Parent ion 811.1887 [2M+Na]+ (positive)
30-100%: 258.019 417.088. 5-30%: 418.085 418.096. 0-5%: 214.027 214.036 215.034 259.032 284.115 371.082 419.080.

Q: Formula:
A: C21H18N2O4S
Q: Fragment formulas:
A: 417.088 C21H18N2NaO4S+
Q: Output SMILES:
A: N1(C(=O)c2csc(-c3ccccc3OC)n2)Cc2ccccc2CC1C(=O)O
Q: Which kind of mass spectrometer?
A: Bruker timsTOF Pro 2
Q: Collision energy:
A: 20/40/60 eV combined
Q: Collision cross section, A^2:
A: 267.2
